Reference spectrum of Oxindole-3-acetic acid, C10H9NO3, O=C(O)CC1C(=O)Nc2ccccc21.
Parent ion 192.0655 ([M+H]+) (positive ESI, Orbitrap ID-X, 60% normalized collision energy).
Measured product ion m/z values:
91.0540	19.7
95.0489	7.3
104.0492	11.0
118.0649	9.8
128.0492	100.0
132.0442	20.8
146.0598	65.0
